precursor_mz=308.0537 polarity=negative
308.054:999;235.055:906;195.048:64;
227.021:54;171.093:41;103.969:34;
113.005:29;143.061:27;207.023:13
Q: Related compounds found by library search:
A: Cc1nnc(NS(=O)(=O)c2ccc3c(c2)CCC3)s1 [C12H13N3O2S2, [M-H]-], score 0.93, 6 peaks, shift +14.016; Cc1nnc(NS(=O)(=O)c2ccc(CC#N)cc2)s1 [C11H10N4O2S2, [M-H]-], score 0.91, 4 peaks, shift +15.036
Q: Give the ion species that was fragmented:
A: [M-H]-
Q: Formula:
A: C13H15N3O2S2
Q: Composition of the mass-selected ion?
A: C13H14N3O2S2-
Q: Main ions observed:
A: 195.048 C10H11O2S-
Q: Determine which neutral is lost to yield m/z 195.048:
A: C3H3N3S
Q: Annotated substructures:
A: sulfonamide; benzene ring
Q: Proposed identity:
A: N-(5-methyl-1,3,4-thiadiazol-2-yl)-5,6,7,8-tetrahydronaphthalene-2-sulfonamide
Q: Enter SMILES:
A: Cc1nnc(NS(=O)(=O)c2ccc3c(c2)CCCC3)s1
Q: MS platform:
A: Bruker timsTOF Pro 2
Q: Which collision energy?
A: stepped 20/40/60 eV
Q: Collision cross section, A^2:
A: 173.6
